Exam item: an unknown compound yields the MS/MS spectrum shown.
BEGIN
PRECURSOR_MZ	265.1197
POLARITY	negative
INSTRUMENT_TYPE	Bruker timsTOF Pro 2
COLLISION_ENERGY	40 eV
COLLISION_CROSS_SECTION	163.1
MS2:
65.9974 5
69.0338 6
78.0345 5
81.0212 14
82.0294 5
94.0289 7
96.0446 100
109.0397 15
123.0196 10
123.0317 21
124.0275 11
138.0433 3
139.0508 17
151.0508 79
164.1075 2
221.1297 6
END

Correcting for [M-H]-, the parent compound comes out at 265.1197 + 1.0073 = 266.1270 Da.
Against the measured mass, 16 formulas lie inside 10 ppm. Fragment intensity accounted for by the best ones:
C13H18N2O4 +1.2 ppm, 43%
C11H20F2N2OS +2.0 ppm, 4%
C7H19N6O3P +5.1 ppm, 13%
C11H15FN6O -8.1 ppm, 4%
Formula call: C13H18N2O4 | +1.2 ppm | RDBE 6
Main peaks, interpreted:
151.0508 C7H7N2O2-, loss of C6H10O2
139.0508 C6H7N2O2-, loss of C7H10O2
124.0275 C5H4N2O2-, loss of C8H13O2
123.0317 C6H5NO2-, loss of C7H12NO2
123.0196 C5H3N2O2-, loss of C8H14O2
109.0397 C5H5N2O-, loss of C8H12O3
96.0446 C5H6NO-, loss of C8H11NO3
94.0289 C5H4NO-, loss of C8H13NO3
69.0338 C4H5O-, loss of C9H12N2O3
Annotated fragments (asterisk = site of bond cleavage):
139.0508 *N(*)C(=O)c1c(C)noc1C
123.0317 *C(=O)c1c(C)noc1C
96.0446 *c1c(C)noc1C
94.0289 *c1c(C)noc1C
Record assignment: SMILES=Cc1noc(C)c1C(=O)N1CC(C)C(C)(C(=O)O)C1; formula=C13H18N2O4
